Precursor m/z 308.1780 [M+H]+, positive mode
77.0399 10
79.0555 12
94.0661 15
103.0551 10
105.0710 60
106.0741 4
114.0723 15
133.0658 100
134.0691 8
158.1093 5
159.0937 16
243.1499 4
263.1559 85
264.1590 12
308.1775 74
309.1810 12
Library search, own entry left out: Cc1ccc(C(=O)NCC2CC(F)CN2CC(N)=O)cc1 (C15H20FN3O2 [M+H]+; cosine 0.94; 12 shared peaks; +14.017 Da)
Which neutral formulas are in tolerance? C9H22FN9S (+1.4 ppm), C16H22FN3O2 (+3.6 ppm), C13H23F6N (-8.9 ppm), C14H30NO2PS (-9.0 ppm), C21H22FN (-9.5 ppm); 19 CHNOPSFCl formulas within 10 ppm
Candidate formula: C16H22FN3O2
What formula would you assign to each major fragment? 263.1559 C15H20FN2O+; 159.0937 C7H12FN2O+; 114.0723 C6H9FN+
Which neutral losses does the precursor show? CH3NO (formamide (or NH3 + CO)) to 263.1559
Structural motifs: amide; tertiary amine; benzene ring; pyrrolidine
Propose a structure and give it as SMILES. Cc1cc(C)cc(C(=O)NCC2CC(F)CN2CC(N)=O)c1
MS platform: Bruker timsTOF Pro 2
CE: stepped 20/40/60 eV
Collision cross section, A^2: 177.5
